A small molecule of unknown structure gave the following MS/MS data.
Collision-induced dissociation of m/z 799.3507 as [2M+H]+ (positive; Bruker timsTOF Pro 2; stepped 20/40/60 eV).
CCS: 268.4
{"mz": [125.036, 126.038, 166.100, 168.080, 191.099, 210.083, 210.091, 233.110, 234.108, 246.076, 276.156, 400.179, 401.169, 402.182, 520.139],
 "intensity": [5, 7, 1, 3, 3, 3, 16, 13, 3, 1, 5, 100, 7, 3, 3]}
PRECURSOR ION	C40H45F2N10O6+
FORMULA	C20H22FN5O3
GROUPS	amide, benzene ring, morpholine, imidazole, pyrazole, aryl fluoride
SMILES	c1(=O)[nH]c(C(=O)N2CCOCC2c2c(C)nn(-c3ccccc3F)c2C)cn1C
